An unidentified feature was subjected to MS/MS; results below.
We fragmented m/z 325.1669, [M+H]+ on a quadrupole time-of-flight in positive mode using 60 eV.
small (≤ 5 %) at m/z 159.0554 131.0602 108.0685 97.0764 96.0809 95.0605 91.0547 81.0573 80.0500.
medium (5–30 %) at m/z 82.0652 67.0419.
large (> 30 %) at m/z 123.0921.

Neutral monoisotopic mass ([M+H]+): 325.1669 - 1.0073 = 324.1596 Da
Elemental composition C18H20N4O2 (+3.1 ppm, RDBE 11), picked from 33 formulas within 10 ppm.
With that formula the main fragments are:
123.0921 C7H11N2+, loss of C11H10N2O2
108.0685 C6H8N2+, loss of C12H13N2O2
97.0764 C5H9N2+, loss of C13H12N2O2
95.0605 C5H7N2+, loss of C13H14N2O2
80.0500 C5H6N+, loss of C13H15N3O2
All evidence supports C18H20N4O2 with the connectivity Cc1n[nH]c(C)c1C(C)Cc1nc(-c2ccc3c(c2)CCO3)no1.
